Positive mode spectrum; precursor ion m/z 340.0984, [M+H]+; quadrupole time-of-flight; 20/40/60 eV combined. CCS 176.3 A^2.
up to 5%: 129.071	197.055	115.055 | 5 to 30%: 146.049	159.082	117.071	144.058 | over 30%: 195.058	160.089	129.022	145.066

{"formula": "C16H19Cl2N3O", "groups": "methoxy, secondary amine, benzene ring, pyrazole, aryl chloride", "smiles": "COc1ccc2c(c1Cl)C(NCc1nn(C)cc1Cl)CCC2"}
